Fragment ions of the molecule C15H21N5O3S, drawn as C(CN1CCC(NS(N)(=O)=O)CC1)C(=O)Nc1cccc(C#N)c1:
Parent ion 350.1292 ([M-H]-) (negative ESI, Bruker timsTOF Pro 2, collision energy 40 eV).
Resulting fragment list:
[77.965,74]
[94.993,76]
[117.044,152]
[171.053,30]
[178.068,59]
[254.127,35]
[269.145,38]
[271.158,1000]
[272.154,28]
CCS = 189.8
